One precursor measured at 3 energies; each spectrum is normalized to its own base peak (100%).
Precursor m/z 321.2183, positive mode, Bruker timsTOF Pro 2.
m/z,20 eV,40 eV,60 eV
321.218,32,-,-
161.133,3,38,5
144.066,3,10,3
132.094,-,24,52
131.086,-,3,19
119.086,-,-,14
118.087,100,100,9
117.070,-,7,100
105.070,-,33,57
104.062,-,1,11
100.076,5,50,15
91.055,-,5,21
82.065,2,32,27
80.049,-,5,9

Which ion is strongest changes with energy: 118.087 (C5H12NO2+) at the low end, 117.070 (C9H9+) at the high end.
Q: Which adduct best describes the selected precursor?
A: [M+H]+
Q: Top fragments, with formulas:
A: 161.133 C12H17+, 144.066 C6H10NO3+, 132.094 C10H12+, 131.086 C10H11+, 119.086 C9H11+, 118.087 C5H12NO2+, 117.070 C9H9+, 100.076 C5H10NO+
Q: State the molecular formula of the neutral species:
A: C18H28N2O3
Q: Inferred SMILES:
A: CCC(C)(C)c1ccc(CNC(=O)N2CC(O)CC2CO)cc1
